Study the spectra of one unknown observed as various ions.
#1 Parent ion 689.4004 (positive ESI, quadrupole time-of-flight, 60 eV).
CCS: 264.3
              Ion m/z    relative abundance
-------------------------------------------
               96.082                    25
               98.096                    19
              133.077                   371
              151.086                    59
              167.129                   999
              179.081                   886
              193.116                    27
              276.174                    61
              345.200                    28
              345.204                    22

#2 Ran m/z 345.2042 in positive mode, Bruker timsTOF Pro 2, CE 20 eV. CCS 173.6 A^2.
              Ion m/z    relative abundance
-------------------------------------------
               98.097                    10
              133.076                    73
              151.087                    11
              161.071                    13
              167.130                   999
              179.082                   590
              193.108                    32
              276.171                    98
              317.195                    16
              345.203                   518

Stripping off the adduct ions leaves 344.1966 from 689.4004 as [2M+H]+; 344.1969 from 345.2042 as [M+H]+.
1. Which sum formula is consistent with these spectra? C17H24N6O2
2. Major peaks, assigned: from the [M+H]+ precursor, 276.171 C15H22N3O2+, 193.108 C9H13N4O+, 179.082 C9H11N2O2+, 167.130 C8H15N4+, 133.076 C8H9N2+
3. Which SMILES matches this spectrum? O=C(c1c[nH]nc1C1CCOCC1)N1CCCC(Cn2ccnn2)C1
